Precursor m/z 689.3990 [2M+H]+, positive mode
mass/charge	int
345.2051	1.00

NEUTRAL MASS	344.1961
FORMULA	C17H24N6O2
INSTRUMENT	Bruker timsTOF Pro 2
COLLISION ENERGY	20 eV
CCS	296.4
